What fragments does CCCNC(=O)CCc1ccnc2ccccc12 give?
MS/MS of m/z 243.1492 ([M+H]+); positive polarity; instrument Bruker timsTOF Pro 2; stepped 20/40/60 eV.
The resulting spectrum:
115.055	5
117.058	3
127.055	4
129.067	6
130.067	3
142.066	4
143.073	16
154.066	27
155.072	14
156.081	100
243.150	66
